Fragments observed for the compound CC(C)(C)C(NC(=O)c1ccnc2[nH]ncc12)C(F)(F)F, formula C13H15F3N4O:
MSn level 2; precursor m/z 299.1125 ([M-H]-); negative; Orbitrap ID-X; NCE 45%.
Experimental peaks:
strong (>30%): 68.9953 118.0408 136.0512 299.1126
medium (5-30%): 91.0297 160.0573 202.0293 215.0302 229.1090 239.0934 242.0417 259.0998
